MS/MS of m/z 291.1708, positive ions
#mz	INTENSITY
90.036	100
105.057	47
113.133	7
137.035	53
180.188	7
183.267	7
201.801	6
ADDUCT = [M+H]+
FORMULA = C16H22N2O3
PRECURSOR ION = C16H23N2O3+
GROUPS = amide; pyridine; piperidine
SMILES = C1(OCC2CC2)CCCN(C(=O)c2cc(C)nc(O)c2)C1
INSTRUMENT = Bruker timsTOF Pro 2
COLLISION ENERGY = 60 eV
CCS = 245.0
